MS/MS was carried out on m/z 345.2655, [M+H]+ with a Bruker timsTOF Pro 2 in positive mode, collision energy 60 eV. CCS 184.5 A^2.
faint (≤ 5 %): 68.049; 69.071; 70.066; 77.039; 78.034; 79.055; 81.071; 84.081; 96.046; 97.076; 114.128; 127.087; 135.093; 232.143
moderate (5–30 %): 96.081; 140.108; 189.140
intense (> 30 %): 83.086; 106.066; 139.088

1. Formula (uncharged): C20H32N4O
2. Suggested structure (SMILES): CN(C(=O)NC1CCN(CCc2ccncc2)CC1)C1CCCCC1
